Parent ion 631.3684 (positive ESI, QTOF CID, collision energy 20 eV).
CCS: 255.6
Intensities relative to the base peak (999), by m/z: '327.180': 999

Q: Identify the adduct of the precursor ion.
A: [2M+Na]+
Q: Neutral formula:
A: C16H24N4O2
Q: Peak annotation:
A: 327.180 C16H24N4NaO2+
